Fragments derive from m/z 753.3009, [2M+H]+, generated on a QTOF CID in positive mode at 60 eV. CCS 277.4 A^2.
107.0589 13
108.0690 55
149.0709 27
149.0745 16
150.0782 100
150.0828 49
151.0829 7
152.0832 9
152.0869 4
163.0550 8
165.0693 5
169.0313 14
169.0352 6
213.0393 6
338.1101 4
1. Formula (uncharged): C19H24N2O4S
2. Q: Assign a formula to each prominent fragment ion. 169.0313 C8H9O2S+, 149.0709 C8H9N2O+, 108.0690 C6H8N2+
3. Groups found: amide; aniline nitrogen; sulfonamide; benzene ring
4. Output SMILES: CCCOc1cc(C)c(C)cc1S(=O)(=O)Nc1ccc(NC(C)=O)cc1
5. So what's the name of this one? N-[4-(4,5-dimethyl-2-propoxybenzenesulfonamido)phenyl]acetamide
